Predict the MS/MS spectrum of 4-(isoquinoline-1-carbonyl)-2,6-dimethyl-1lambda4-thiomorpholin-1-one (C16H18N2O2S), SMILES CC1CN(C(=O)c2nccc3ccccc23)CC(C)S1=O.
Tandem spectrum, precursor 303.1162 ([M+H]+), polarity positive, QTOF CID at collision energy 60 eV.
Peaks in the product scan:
77.0389 <4>
101.0388 <12>
128.0499 <100>
Ion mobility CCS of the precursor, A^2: 163.6
